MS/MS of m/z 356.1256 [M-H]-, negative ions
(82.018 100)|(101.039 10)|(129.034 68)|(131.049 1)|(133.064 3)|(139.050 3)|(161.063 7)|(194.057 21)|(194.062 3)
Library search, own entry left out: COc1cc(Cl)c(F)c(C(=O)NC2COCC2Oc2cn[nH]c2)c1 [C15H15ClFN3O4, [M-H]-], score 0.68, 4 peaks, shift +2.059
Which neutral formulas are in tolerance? C10H21ClFN7O4 (+0.3 ppm), C18H19N3O5 (+1.1 ppm), C9H21F5N5O2P (-6.8 ppm), C14H15N9O3 (+8.7 ppm), C20H21FNO2P (+9.8 ppm); 77 CHNOPSFCl formulas within 10 ppm
Assigned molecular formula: C18H19N3O5
Best-matching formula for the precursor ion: C18H18N3O5-
Ring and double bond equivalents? 11
Q: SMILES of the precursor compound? COCc1c(C(=O)NC2COCC2Oc2cn[nH]c2)oc2ccccc12
Putative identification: 3-(methoxymethyl)-N-[(3S,4S)-4-(1H-pyrazol-4-yloxy)oxolan-3-yl]-1-benzofuran-2-carboxamide
MS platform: Bruker timsTOF Pro 2
Which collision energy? 40 eV
CCS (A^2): 183.5
